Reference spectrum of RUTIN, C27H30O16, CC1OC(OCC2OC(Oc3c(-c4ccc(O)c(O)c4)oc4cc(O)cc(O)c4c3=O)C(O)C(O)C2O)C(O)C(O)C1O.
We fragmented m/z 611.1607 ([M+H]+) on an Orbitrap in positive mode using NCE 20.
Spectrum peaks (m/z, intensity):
major [>30%]: 303.050 | moderate [5-30%]: 71.049 / 85.028 / 129.054 | minor [<5%]: 147.065
